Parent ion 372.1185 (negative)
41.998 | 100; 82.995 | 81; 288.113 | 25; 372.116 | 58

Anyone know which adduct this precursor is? [M-H]-
Calculate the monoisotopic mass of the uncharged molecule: 373.1260
State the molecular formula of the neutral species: C19H20FN3O2S
Annotated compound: N-[(3-FLUOROPHENYL)METHYL]-6-(THIOPHENE-2-AMIDO)-2-AZABICYCLO[2.2.1]HEPTANE-2-CARBOXAMIDE
Proposed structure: O=C(NC1CC2CC1N(C(=O)NCc1cccc(F)c1)C2)c1cccs1
Which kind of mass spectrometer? Orbitrap ID-X
Energy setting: NCE 20/30/60 merged
